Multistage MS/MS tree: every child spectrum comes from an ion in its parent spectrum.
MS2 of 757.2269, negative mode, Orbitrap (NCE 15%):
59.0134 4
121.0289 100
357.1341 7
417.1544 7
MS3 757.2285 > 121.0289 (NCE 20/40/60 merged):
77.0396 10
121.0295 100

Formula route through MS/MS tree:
C38H42ClO14- -(C31H37ClO12)-> C7H5O2-
1. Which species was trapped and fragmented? [M+Cl]-
2. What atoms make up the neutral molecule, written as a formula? C38H42O14
3. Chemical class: Carboxylic acids and derivatives
4. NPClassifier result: Terpenoids / Diterpenoids
5. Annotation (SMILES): C1(O)C(=O)C(C)(C)C2OC2C(C)C(=O)C2(OC(C)=O)C(C(OC(=O)c3ccccc3)C(=C)C1OC(=O)c1ccccc1)C(OC(C)=O)C(C)(O)C2O
6. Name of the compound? Kansuinine B
